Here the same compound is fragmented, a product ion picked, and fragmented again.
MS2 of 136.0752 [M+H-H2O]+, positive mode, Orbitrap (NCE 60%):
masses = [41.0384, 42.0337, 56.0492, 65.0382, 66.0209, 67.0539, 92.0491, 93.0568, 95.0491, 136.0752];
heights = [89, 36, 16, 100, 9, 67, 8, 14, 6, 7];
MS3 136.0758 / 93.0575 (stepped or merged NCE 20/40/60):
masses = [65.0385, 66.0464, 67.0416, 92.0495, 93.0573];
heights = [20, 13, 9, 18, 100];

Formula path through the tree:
C8H10NO+, minus C2H3O gives C6H7N+
FORMULA	C8H11NO2
SMILES	Cc1cc(C(=O)O)c(C)n1C
